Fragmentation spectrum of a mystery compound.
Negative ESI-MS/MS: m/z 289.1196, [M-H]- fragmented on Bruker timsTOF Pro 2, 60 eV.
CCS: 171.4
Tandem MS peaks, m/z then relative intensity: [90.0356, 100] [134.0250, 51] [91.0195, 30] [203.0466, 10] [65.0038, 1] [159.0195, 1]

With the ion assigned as [M-H]-, the free molecule has mass 289.1196 + 1.0073 = 290.1269.
Formula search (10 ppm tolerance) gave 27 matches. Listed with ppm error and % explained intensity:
C15H18N2O4 +0.8 ppm, 100%
C8H18N8O2S -1.6 ppm, 99%
C13H15FN6O -7.8 ppm, 100%
Coverage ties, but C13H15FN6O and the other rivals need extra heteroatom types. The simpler C15H18N2O4 is right (+0.8 ppm; RDBE 8).
Product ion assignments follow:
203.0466 C10H7N2O3-, loss of C5H10O
134.0250 C7H4NO2-, loss of C8H13NO2
90.0356 C6H4N-, loss of C9H13NO4
Output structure CC1(C)CC(NC(=O)c2cccc3oc(=O)[nH]c23)CCO1, formula C15H18N2O4.
